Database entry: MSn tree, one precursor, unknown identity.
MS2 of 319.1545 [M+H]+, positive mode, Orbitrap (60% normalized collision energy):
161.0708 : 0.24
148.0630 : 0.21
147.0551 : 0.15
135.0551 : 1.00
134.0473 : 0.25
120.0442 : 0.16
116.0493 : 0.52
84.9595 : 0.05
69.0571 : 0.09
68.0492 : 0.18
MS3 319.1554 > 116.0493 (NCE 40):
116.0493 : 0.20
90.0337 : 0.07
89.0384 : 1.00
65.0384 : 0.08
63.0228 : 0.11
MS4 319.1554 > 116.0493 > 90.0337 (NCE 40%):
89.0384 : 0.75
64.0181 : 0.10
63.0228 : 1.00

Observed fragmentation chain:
C19H19N4O+ -(C11H13N3O)-> C8H6N+ -(C2H2)-> C6H4N+
1. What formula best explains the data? C19H18N4O
2. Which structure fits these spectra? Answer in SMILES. N#Cc1cccc(CN2CCN(c3nc4ccccc4o3)CC2)c1
3. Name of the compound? 3-{[4-(1,3-benzoxazol-2-yl)piperazin-1-yl]methyl}benzonitrile
